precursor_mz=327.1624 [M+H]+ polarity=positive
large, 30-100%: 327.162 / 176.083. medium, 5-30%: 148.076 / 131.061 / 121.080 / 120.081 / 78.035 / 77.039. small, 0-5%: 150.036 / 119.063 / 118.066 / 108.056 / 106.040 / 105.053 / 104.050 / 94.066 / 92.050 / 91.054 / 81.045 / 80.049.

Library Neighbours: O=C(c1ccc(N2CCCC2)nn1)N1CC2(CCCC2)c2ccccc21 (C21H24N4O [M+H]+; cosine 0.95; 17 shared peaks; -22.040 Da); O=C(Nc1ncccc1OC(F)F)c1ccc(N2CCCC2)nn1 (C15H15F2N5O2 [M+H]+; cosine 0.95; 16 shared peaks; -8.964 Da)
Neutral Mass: 326.1543
Formula: C18H19FN4O
Fragments: 176.083 C9H10N3O+, 131.061 C8H7N2+, 104.050 C7H6N+, 91.054 C7H7+, 77.039 C6H5+
Smiles: O=C(c1ccc(N2CCCC2)nn1)N1CCCc2ccc(F)cc21
Instrument: Bruker timsTOF Pro 2
Collision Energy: stepped 20/40/60 eV
Ccs: 177.5
